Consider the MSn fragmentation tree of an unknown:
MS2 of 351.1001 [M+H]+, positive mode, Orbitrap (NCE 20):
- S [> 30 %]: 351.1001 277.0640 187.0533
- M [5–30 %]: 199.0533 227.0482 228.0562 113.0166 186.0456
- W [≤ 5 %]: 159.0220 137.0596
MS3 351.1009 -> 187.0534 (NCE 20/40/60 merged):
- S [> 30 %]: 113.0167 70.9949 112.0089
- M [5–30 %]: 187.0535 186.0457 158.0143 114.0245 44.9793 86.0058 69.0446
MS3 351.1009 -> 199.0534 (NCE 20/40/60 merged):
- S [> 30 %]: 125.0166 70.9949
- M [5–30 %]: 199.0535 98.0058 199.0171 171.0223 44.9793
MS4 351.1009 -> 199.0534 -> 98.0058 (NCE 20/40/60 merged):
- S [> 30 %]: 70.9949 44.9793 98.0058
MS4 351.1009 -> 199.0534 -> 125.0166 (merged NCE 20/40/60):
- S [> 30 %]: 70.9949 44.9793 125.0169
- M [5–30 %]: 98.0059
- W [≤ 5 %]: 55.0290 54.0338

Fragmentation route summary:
C16H19N2O5S+ -(C9H8O3)-> C7H11N2O2S+
C16H19N2O5S+ -(C8H8O3)-> C8H11N2O2S+ -(C4H7NO2)-> C4H4NS+
C16H19N2O5S+ -(C8H8O3)-> C8H11N2O2S+ -(C3H6O2)-> C5H5N2S+
Which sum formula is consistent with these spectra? C16H18N2O5S. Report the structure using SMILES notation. C(=O)(Cc1csc(NC(=O)COc2ccc(OC)cc2)n1)OCC.
